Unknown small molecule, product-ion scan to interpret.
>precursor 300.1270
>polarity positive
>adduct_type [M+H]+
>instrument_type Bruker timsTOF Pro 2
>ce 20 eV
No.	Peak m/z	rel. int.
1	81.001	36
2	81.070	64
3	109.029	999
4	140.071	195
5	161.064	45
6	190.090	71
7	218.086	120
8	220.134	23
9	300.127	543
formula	C14H21NO4S
groups	amide; furan
smiles	Cc1ccc(C(=O)N(C)C2CCCCC2S(C)(=O)=O)o1
